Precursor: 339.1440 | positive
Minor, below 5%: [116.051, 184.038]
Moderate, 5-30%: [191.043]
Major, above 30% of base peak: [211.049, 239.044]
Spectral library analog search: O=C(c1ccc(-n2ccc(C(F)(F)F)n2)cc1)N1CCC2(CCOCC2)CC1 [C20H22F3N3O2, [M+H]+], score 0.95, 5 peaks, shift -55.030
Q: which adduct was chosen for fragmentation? [M+H]+
Which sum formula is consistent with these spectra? C16H17F3N4O
What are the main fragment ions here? 239.044 C11H6F3N2O+, 211.049 C10H6F3N2+
Substructures: amide, primary amine, benzene ring, piperidine, pyrazole, trifluoromethyl
Structural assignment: NC1CCN(C(=O)c2cccc(-n3nccc3C(F)(F)F)c2)CC1
MS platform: Bruker timsTOF Pro 2
Energy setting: 40 eV
Collision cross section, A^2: 176.1
